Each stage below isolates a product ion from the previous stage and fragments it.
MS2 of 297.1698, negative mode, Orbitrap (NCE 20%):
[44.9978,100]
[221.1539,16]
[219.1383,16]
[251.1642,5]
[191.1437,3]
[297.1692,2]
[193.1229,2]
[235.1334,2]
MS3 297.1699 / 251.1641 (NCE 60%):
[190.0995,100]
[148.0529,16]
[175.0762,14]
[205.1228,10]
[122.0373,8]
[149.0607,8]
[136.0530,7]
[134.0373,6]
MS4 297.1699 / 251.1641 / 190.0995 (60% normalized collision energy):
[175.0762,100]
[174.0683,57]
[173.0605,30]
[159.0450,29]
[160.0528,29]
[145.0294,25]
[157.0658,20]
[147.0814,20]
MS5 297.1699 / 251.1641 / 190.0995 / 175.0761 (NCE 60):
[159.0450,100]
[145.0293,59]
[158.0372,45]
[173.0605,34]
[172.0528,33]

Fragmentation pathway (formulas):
C16H25O5-, minus CH2O2 gives C15H23O3-, minus C3H9O gives C12H14O2-, minus CH3 gives C11H11O2-
1. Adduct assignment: [M+HCOO]-
2. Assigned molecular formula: C15H24O3
3. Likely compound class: Carbonyl compounds
4. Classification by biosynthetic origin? Terpenoids; Sesquiterpenoids; Drimane sesquiterpenoids
5. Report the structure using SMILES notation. CC1=CC(=O)C2C(C)(C)CCCC2(C)C1(O)CO
6. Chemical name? 9alpha,11-Dihydroxydrim-7-en-6-one
